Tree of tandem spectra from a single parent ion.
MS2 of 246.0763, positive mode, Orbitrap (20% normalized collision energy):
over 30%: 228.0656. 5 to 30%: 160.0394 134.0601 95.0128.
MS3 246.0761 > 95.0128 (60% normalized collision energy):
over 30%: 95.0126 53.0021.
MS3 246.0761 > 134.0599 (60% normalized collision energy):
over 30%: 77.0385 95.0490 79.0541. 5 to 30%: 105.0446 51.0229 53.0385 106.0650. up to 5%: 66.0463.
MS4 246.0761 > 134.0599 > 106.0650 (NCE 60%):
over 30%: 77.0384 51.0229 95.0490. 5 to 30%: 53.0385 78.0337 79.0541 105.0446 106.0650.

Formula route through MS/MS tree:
C13H12NO4+ -(C8H9NO2)-> C5H3O2+
C13H12NO4+ -(C5H4O3)-> C8H8NO+ -(CO)-> C7H8N+
By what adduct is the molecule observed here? [M+H]+. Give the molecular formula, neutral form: C13H11NO4. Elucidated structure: Cc1cccc(C(=O)O)c1NC(=O)c1ccco1.
